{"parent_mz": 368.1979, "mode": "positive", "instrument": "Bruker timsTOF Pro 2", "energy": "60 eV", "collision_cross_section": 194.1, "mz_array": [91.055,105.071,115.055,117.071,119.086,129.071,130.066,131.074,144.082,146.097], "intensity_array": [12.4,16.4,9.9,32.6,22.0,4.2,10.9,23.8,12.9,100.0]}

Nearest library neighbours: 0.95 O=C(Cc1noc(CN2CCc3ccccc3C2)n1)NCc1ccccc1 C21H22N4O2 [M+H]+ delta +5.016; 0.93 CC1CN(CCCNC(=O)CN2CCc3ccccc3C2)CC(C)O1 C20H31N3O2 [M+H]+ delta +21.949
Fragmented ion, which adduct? [M+H]+
Which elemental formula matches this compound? C21H25N3O3
Characteristic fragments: 91.055 = benzyl/tropylium
Structure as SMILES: c1(OC)cccc(NC(=O)CN(C)C(=O)CN2CCc3ccccc3C2)c1
